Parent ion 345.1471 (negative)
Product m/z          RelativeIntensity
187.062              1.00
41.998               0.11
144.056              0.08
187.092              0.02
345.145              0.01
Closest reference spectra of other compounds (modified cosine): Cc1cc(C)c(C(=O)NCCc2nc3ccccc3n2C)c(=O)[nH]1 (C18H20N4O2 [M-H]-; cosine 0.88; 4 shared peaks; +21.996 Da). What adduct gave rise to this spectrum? [M-H]-. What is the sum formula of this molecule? C19H18N6O. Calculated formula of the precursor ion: C19H17N6O-. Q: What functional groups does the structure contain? amide; benzene ring; pyridine; imidazole; pyrazole. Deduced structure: c1cccc(-c2cc(C(=O)NCCc3nc4ccccc4n3C)[nH]n2)n1. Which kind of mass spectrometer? Orbitrap ID-X. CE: NCE 30.
